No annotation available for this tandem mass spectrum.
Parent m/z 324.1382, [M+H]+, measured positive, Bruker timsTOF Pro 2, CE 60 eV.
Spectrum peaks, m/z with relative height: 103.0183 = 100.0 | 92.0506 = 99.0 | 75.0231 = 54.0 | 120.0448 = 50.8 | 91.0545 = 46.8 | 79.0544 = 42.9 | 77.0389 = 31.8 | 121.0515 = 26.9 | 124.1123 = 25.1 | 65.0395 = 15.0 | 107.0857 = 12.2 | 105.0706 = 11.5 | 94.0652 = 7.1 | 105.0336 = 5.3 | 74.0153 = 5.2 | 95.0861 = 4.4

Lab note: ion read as [M+H]+, so M = 324.1382 - 1.0073 = 323.1309 Da.
Accurate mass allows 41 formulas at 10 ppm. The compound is C15H21N3O3S (+1.7 ppm, 7 rings plus double bonds).
Taking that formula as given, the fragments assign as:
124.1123 C8H14N+, loss of C7H8N2O3S
121.0515 C7H7NO+, loss of C8H15N2O2S
120.0448 C7H6NO+, loss of C8H16N2O2S
103.0183 C7H3O+, loss of C8H19N3O2S
92.0506 C6H6N+, loss of C9H16N2O3S
91.0545 C7H7+, loss of C8H15N3O3S
79.0544 C6H7+, loss of C9H15N3O3S
77.0389 C6H5+, loss of C9H17N3O3S; phenyl
75.0231 C6H3+, loss of C9H19N3O3S
Spectrum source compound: NC(=O)c1cccc(S(=O)(=O)N2CC3CCC2(CN)CC3)c1, C15H21N3O3S.
